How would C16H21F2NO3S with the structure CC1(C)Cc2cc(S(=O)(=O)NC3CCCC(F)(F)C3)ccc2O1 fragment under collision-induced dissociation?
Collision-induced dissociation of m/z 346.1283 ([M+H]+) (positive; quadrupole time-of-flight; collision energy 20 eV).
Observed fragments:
         m/e    Intensity          Ion
--------------------------------------
    147.0811            6
    163.0759            5
    211.0432          100   C10H11O3S+
    213.0401            6
    346.1279            3 C16H22F2NO3S+
CCS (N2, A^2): 178.1
